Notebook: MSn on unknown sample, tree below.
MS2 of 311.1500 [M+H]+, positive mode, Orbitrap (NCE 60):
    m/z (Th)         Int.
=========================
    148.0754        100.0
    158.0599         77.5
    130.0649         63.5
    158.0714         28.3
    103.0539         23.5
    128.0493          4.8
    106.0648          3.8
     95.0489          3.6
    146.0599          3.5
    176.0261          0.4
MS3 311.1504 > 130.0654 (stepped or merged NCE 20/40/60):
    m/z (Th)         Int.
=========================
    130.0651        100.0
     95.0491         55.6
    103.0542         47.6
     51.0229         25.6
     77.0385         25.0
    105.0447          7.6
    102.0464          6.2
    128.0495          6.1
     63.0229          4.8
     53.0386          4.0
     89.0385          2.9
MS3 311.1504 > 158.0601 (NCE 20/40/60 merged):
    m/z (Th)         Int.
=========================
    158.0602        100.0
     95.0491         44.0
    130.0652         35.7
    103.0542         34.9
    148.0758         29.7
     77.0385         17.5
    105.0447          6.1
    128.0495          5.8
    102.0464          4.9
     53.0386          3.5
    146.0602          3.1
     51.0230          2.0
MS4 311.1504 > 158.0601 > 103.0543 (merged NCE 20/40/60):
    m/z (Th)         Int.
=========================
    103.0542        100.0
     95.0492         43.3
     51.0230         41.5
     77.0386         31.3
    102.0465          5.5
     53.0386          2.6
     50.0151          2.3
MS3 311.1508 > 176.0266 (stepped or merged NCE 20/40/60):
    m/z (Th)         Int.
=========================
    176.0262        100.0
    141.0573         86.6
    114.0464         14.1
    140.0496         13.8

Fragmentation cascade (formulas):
C17H19N4O2+ -(C8H11N3O2)-> C9H8N+
C17H19N4O2+ -(C7H11N3O)-> C10H8NO+ -(C2HNO)-> C8H7+
{"formula": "C17H18N4O2", "smiles": "Cn1ccc2c(C(=O)N3CCC(c4ncon4)CC3)cccc21"}
